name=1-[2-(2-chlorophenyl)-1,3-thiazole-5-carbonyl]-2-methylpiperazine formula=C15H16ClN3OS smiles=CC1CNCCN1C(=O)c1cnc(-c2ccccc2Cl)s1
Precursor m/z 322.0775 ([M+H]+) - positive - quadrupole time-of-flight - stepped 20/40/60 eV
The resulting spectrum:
193.9833:100% C9H5ClNS+
221.9781:71% C10H5ClNOS+
322.0782:63% C15H17ClN3OS+
195.9988:9% C9H7ClNS+
265.0197:8% C12H10ClN2OS+
159.0146:7% C9H5NS+
127.0870:7% C6H11N2O+
CCS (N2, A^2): 179.2
